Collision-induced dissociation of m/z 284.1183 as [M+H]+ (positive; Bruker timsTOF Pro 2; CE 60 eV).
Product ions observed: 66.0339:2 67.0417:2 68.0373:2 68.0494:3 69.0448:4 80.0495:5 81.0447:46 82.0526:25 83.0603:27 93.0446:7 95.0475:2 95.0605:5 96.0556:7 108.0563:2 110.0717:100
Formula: C11H17N5O2S
Smiles: CC(C)n1cc(S(=O)(=O)N(C)c2ccn(C)n2)cn1
